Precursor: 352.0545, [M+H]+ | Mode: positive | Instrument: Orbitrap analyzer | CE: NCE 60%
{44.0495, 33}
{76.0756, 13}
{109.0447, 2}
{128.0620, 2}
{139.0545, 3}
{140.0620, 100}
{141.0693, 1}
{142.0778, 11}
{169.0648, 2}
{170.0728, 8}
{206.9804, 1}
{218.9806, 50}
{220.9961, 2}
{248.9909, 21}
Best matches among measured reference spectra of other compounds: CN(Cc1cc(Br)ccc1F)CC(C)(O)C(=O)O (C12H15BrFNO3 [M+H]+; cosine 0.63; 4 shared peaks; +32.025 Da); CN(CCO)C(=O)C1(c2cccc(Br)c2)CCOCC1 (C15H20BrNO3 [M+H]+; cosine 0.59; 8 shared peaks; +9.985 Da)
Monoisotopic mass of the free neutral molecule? 351.0470
Neutral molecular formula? C16H18BrNO3
What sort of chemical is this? Naphthalenes
Best-matching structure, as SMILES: COCCNC(=O)Cc1c(OC)ccc2cc(Br)ccc12
Name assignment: 2-(6-bromo-2-methoxynaphthalen-1-yl)-N-(2-methoxyethyl)acetamide
